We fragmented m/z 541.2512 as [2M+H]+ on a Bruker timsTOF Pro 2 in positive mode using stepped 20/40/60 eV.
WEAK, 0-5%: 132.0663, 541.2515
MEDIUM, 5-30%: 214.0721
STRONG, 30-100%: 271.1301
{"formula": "C12H18N2O5", "smiles": "CCN1CC(C(=O)N2CCOC(C(=O)O)C2)CC1=O"}
